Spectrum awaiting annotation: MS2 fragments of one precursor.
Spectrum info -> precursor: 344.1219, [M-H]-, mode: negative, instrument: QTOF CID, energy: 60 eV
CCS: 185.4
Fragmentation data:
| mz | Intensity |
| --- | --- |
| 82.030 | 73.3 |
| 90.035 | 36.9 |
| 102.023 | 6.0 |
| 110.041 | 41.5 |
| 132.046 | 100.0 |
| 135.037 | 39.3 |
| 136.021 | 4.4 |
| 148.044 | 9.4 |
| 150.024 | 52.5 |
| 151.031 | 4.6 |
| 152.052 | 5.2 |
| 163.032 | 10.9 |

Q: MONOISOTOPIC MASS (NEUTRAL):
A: 345.1289
Q: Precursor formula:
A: C18H16F2N3O2-
Q: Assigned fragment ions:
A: 163.032 C8H4FN2O-, 150.024 C7H3FN2O-, 135.037 C7H4FN2-, 110.041 C6H5FN-, 90.035 C6H4N-
Q: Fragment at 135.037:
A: C7H4FN2-
Q: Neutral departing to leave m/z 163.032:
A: C10H12FNO
Q: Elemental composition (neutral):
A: C18H17F2N3O2
Q: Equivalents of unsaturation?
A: 11
Q: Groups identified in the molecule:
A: amide, aniline nitrogen, benzene ring, aryl fluoride
Q: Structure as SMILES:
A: CC(=O)Nc1ccc(F)c(C(=O)Nc2ccc(F)cc2NC2CC2)c1
